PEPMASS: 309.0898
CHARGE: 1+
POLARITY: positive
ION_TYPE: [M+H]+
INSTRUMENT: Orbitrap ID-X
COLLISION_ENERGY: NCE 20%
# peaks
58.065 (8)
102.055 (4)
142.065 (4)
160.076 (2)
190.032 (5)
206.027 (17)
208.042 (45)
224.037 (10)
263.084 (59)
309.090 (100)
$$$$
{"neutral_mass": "308.0831", "candidate_formulas": "C11H20ClF3O2S (+0.2 ppm), C17H12F4O (+0.3 ppm), C14H16N2O4S (-1.8 ppm), C9H19F2O7P (-3.6 ppm), C10H19ClF2O6 (-4.2 ppm); 34 CHNOPSFCl formulas within 5 ppm", "formula": "C14H16N2O4S", "smiles": "Cc1cc(S(=O)(=O)N(C)C(C)C(=O)O)c2ncccc2c1"}
